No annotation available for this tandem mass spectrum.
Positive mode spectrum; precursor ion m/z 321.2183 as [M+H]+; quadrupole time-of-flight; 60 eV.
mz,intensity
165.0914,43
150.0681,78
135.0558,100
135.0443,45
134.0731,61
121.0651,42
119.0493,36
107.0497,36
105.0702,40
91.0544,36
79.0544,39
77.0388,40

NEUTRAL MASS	320.2100
PRECURSOR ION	C18H29N2O3+
FRAGMENTS	150.0681 C9H10O2+; 135.0443 C8H7O2+; 134.0731 C9H10O+
DIAGNOSTIC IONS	91.0544 = benzyl/tropylium; 77.0388 = phenyl
FORMULA	C18H28N2O3
RDBE	6
GROUPS	amide, methoxy, tertiary amine, benzene ring, piperidine
SMILES	COc1ccc(C(C)NC(=O)C2CCN(C)C(C)C2)cc1OC
